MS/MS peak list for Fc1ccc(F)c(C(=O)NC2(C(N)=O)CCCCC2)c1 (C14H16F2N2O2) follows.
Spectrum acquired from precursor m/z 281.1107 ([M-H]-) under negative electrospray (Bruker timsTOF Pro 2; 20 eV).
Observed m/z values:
113.021[21] (C6H3F2-), 167.083[100] (C8H11N2O2-), 261.104[11] (C14H14FN2O2-), 281.111[41] (C14H15F2N2O2-)
CCS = 161.6
